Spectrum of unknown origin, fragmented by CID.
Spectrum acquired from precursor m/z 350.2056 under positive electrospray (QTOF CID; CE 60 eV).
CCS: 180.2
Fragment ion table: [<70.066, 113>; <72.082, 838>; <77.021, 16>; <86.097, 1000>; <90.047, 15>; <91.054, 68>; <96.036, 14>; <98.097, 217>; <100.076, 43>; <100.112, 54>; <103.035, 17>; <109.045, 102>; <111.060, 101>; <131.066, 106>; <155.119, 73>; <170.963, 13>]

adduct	[M+H]+
fragments	131.066 C7H9F2+; 98.097 C6H12N+; 86.097 C5H12N+; 72.082 C4H10N+; 70.066 C4H8N+
formula	C16H26F3N3O2
rdbe	4
groups	lactam; urea; trifluoromethyl
name	3-oxo-4-propyl-N-[3-(trifluoromethyl)cyclohexyl]-1,4-diazepane-1-carboxamide
smiles	CCCN1CCCN(C(=O)NC2CCCC(C(F)(F)F)C2)CC1=O
